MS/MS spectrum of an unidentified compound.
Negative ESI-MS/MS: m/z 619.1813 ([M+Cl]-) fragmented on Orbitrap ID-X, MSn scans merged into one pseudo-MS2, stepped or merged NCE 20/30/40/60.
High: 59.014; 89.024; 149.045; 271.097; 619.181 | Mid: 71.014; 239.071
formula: C27H36O14
smiles: COc1c2c(cc3oc(C)cc(=O)c13)OC(C(C)(C)OC1OC(COC3OCC(O)(CO)C3O)C(O)C(O)C1O)C2
